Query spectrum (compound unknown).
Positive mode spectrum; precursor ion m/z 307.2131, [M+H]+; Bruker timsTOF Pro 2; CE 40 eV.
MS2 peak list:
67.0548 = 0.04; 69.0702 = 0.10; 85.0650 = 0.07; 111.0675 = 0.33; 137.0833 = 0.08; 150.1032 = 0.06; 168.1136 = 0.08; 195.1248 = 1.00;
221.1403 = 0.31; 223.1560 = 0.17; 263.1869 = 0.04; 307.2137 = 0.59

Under [M+H]+, neutral M equals 307.2131 - 1.0073 = 306.2058 Da.
Within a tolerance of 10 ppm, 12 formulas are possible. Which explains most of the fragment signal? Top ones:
C16H26N4O2 +0.8 ppm, 100%
C13H27FN4O3 -2.9 ppm, 96%
C14H31N2O3P -4.6 ppm, 100%
C12H22N10 +9.6 ppm, 100%
Fragment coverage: C16H26N4O2 equals C12H22N10. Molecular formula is C16H26N4O2 (+0.8 ppm, RDBE 6).
Reading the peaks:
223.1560 C11H19N4O+, loss of C5H8O
221.1403 C11H17N4O+, loss of C5H10O
195.1248 C9H15N4O+, loss of C7H12O
137.0833 C6H9N4+, loss of C10H18O2
111.0675 C4H7N4+, loss of C12H20O2
85.0650 C5H9O+, loss of C11H18N4O
69.0702 C5H9+, loss of C11H18N4O2
Structure: CC1CC(Nc2cc(NC3CCCOC3)ncn2)CC(C)O1 (C16H26N4O2).
